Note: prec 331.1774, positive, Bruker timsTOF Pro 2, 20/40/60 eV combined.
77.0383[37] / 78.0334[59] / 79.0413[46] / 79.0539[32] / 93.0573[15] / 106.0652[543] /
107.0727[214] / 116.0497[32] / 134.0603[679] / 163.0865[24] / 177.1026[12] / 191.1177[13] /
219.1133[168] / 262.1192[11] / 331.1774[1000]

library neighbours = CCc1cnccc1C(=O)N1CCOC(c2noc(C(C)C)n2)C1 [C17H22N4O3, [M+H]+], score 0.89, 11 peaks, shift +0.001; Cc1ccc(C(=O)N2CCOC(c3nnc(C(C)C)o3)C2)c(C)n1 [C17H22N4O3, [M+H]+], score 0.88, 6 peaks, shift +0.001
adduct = [M+H]+
formula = C17H22N4O3
smiles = CCc1cnccc1C(=O)N1CCOC(c2nnc(C(C)C)o2)C1
